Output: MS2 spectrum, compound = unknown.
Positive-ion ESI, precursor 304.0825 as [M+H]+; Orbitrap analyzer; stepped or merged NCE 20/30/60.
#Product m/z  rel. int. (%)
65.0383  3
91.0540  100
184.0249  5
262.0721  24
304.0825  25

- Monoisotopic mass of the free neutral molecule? 303.0752
- State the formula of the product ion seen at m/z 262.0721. C14H16NS2+
- Formula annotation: C16H17NOS2
- RDBE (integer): 9
- What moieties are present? ketone; thioether; benzene ring; pyridine
- Deduced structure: CSc1cc(C)n(Cc2ccccc2)c(=S)c1C(C)=O
- Chemical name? 1-[1-benzyl-6-methyl-4-(methylsulfanyl)-2-thioxo-1,2-dihydro-3-pyridinyl]ethanone
